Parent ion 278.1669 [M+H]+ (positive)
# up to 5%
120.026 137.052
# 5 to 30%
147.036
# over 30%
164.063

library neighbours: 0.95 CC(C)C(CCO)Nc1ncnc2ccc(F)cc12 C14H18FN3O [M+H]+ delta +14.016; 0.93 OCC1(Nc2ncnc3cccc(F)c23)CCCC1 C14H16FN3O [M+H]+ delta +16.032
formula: C15H20FN3O
fragments: 164.063 C8H7FN3+; 147.036 C8H4FN2+
groups: alcohol, benzene ring, pyrimidine, aryl fluoride
smiles: CCC(CC(C)CO)Nc1ncnc2ccc(F)cc12
instrument: Bruker timsTOF Pro 2
collision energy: 40 eV
ccs: 164.1
